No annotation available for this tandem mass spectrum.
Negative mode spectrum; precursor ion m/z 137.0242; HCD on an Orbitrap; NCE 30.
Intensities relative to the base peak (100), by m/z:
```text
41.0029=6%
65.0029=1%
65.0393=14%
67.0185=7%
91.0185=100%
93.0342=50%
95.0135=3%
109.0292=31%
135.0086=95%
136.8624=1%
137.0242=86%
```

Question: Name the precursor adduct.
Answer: [M-H]-
Question: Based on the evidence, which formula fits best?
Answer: C7H6O3
Question: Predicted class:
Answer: Organooxygen compounds / Carbonyl compounds
Question: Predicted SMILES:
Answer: O=Cc1ccc(O)cc1O
Question: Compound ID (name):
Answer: 2,4-DIHYDROXYBENZALDEHYDE
Question: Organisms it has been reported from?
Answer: Morus macroura, Morus alba, Cassia grandis, Cassia fistula
